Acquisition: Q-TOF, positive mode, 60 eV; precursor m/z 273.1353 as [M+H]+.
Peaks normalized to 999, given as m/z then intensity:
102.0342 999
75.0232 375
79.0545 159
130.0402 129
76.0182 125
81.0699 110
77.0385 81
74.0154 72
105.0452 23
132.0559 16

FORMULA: C14H16N4O2
SMILES: O=C(NCC1CCCC1O)c1nnc2ccccc2n1
